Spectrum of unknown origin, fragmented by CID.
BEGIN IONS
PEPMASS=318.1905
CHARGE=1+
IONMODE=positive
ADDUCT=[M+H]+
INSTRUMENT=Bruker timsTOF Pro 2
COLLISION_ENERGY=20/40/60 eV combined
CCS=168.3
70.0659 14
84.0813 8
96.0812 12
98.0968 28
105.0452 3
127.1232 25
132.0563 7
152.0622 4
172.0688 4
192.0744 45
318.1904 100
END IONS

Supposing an [M+H]+ ion, M works out to 318.1905 - 1.0073 = 317.1832 Da.
Searched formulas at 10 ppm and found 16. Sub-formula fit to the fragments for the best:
C14H22F3N5 +1.6 ppm, 95%
C11H24ClN9 -3.5 ppm, 58%
C16H23N5O2 -6.2 ppm, 68%
C11H23N7O4 +6.5 ppm, 90%
C9H25F2N7OS +7.2 ppm, 80%
m/z 152.0622: C7H7FN3+ (C14H22F3N5); unassigned (C11H23N7O4).
C14H22F3N5 is favoured by the fragmentation data (+1.6 ppm; RDBE 5).
How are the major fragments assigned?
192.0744 C7H9F3N3+, loss of C7H14N2
127.1232 C7H15N2+, loss of C7H8F3N3
98.0968 C6H12N+, loss of C8H11F3N4
96.0812 C6H10N+, loss of C8H13F3N4
70.0659 C4H8N+, loss of C10H15F3N4
Substructure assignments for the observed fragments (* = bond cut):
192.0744 *c1nnc2n1CCCC2C(F)(F)F
127.1232 *CNC1CCN(C)CC1
98.0968 *C1CCN(C)CC1
96.0812 *C1CCN(C)CC1
Our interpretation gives 1-methyl-N-{[8-(trifluoromethyl)-5H,6H,7H,8H-[1,2,4]triazolo[4,3-a]pyridin-3-yl]methyl}piperidin-4-amine (C14H22F3N5): CN1CCC(NCc2nnc3n2CCCC3C(F)(F)F)CC1
